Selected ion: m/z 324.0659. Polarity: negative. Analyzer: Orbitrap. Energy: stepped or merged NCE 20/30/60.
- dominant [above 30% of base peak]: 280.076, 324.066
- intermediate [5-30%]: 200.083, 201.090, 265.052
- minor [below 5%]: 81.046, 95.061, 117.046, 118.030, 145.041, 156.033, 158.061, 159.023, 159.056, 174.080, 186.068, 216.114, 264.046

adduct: [M-H]-
neutral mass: 325.0732
precursor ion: C13H14N3O5S-
fragments: 280.076 C12H14N3O3S-; 159.023 C5H7N2O2S-; 95.061 C5H7N2-
neutral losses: CO2 (carbon dioxide) to 280.076
formula: C13H15N3O5S
rdbe: 8
groups: carboxylic acid; methoxy; aniline nitrogen; sulfonamide; benzene ring; pyrazole
smiles: COc1ccc(C(=O)O)c(NS(=O)(=O)c2cn(C)nc2C)c1
